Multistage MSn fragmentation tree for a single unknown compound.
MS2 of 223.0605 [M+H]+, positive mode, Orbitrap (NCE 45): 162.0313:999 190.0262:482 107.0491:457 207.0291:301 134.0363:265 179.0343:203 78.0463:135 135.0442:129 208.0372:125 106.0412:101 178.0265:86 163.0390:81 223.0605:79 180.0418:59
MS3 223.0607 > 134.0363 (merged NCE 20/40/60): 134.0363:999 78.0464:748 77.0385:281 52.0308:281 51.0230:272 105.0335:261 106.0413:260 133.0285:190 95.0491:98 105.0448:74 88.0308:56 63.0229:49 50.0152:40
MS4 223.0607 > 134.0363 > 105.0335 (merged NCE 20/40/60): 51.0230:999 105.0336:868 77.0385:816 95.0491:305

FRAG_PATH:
C11H11O5+ -(C3H5O3)-> C8H6O2+ -(CHO)-> C7H5O+
Which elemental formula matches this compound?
C11H10O5
Ontology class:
Coumarins and derivatives / Hydroxycoumarins
Any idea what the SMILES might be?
COc1cc2ccc(=O)oc2c(O)c1OC
Name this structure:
Fraxidin
